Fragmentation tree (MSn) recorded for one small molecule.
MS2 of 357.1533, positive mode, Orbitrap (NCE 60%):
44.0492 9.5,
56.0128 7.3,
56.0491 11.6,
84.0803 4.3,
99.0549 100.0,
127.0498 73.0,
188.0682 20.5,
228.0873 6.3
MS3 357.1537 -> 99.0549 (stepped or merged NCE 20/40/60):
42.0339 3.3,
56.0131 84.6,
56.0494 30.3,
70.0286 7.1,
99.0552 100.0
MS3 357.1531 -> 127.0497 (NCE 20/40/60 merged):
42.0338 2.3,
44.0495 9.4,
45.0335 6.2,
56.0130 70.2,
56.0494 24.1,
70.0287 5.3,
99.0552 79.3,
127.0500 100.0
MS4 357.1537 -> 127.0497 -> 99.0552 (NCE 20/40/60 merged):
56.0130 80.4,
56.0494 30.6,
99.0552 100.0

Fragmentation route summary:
C16H20F3N4O2+ -(C12H13F3N2O)-> C4H7N2O+
C16H20F3N4O2+ -(C11H13F3N2)-> C5H7N2O2+ -(CO)-> C4H7N2O+
State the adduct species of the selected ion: [M+H]+. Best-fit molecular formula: C16H19F3N4O2. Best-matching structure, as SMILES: C1NC(=O)N(CCN2CCN(c3cccc(C(F)(F)F)c3)CC2)C1=O.
